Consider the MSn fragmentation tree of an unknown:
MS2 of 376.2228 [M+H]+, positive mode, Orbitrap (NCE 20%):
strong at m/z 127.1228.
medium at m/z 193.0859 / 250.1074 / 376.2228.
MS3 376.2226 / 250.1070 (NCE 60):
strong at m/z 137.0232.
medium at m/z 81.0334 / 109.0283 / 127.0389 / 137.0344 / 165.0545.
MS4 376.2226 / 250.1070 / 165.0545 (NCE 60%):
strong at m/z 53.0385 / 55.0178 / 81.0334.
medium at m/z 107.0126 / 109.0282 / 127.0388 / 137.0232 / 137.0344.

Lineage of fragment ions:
C20H30N3O4+, minus C7H14N2 gives C13H16NO4+, minus C4H7NO gives C9H9O3+
Formula: C20H29N3O4
Smiles: CCOc1ccc(C(=O)NCC(=O)N2CCN3CCCC3C2)cc1OCC
Name: 3,4-diethoxy-N-(2-{octahydropyrrolo[1,2-a]pyrazin-2-yl}-2-oxoethyl)benzamide
